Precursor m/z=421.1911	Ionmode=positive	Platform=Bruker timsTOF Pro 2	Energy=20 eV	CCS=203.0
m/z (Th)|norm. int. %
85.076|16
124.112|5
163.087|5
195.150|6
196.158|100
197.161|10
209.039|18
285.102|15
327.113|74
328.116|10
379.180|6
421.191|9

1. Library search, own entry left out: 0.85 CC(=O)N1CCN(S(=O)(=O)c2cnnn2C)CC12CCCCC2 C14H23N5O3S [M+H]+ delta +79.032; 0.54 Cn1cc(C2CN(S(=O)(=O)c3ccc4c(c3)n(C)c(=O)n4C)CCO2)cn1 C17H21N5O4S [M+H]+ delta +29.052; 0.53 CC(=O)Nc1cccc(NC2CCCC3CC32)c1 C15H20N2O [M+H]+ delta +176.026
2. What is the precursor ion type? [M+H]+
3. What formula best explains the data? C20H28N4O4S
4. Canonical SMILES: CC(=O)N1CCN(S(=O)(=O)c2ccc3c(c2)n(C)c(=O)n3C)CC12CCCCC2
